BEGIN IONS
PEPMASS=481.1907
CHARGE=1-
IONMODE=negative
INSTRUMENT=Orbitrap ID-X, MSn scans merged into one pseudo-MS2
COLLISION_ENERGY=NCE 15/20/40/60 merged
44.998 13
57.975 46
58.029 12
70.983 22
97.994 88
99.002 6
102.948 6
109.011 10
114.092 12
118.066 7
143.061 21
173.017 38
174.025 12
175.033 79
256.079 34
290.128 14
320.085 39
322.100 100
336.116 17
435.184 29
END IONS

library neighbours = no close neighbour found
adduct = [M+HCOO]-
candidate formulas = C24H28N4O2S (-1.8 ppm), C22H27F3N4S (+3.8 ppm), C12H31F2N8O3PS (-4.7 ppm); 86 CHNOPSFCl formulas within 5 ppm
formula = C24H28N4O2S
precursor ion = C25H29N4O4S-
fragments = 175.033 C9H7N2S-; 97.994 C3H2N2S-; 57.975 CNS-
smiles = Cc1ccc(CNC(=O)c2ccc(-n3ccnc3SCC(=O)NC(C)(C)C)cc2)cc1
